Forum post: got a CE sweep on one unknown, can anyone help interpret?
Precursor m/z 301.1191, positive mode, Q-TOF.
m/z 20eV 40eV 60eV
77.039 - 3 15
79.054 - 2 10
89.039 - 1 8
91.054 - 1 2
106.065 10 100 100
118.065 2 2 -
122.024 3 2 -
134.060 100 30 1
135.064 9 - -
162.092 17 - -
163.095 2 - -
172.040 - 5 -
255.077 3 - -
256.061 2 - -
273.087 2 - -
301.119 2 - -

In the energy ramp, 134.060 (C8H8NO+) starts as the base peak and 106.065 (C7H8N+) ends as it.
adduct: [M+H]+
fragments: 134.060 C8H8NO+, 106.065 C7H8N+, 79.054 C6H7+, 77.039 C6H5+
formula: C16H16N2O4
smiles: c1(C(N)=O)ccc(COC(=O)c2cccnc2OCC)cc1
